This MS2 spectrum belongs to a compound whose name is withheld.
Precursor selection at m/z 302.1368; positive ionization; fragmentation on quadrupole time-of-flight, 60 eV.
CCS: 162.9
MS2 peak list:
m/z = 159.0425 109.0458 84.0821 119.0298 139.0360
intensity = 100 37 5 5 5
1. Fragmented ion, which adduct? [M+H]+
2. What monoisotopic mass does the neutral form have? 301.1290
3. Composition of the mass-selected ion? C15H19F3NO2+
4. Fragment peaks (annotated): 159.0425 C8H6F3+; 84.0821 C5H10N+
5. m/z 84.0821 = C5H10N+
6. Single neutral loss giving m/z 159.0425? C7H13NO2
7. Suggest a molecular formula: C15H18F3NO2
8. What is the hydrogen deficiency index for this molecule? 6
9. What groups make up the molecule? carboxylic acid, tertiary amine, benzene ring, pyrrolidine, trifluoromethyl
10. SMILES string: O=C(O)C1CCCN1CCCc1ccc(C(F)(F)F)cc1
